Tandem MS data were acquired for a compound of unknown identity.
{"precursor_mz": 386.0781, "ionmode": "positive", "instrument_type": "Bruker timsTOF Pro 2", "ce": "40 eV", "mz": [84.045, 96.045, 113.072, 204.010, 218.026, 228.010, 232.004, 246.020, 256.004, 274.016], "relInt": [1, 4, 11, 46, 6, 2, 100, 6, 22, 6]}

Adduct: [M+H]+
Molecular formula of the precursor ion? C16H15F3N3O3S+
What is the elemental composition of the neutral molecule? C16H14F3N3O3S
Rings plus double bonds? 10
Elucidated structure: Cc1cc(CNC(=O)CC2Sc3ccc(C(F)(F)F)cc3NC2=O)on1
